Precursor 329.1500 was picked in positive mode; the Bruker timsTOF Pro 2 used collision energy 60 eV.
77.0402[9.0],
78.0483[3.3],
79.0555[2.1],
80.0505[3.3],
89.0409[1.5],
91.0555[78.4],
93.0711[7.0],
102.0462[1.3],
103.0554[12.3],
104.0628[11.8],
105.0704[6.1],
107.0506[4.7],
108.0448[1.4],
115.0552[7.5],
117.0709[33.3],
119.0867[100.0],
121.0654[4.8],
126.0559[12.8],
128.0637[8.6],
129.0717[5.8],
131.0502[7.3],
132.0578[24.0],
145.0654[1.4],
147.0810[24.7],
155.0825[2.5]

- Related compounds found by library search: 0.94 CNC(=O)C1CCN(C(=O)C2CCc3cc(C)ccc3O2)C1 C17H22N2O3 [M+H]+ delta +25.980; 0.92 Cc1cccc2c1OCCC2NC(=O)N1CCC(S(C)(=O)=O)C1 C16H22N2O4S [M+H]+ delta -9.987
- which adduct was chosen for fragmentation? [M+H]+
- Give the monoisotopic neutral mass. 328.1423
- Possible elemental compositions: C18H20N2O4 (+1.3 ppm), C11H17F5N6 (-2.3 ppm), C14H24F3O3P (+3.7 ppm), C12H22F2N2O6 (-5.7 ppm), C10H25ClN6O2S (-6.4 ppm); 49 CHNOPSFCl formulas within 10 ppm
- Provide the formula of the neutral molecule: C18H20N2O4
- Note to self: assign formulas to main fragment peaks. 119.0867 C9H11+; 117.0709 C9H9+; 91.0555 C7H7+
- Top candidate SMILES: Cc1ccc2c(c1)CCC(C(=O)N1CC(c3cc(CO)on3)C1)O2
- Substance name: {3-[1-(6-methyl-3,4-dihydro-2H-1-benzopyran-2-carbonyl)azetidin-3-yl]-1,2-oxazol-5-yl}methanol
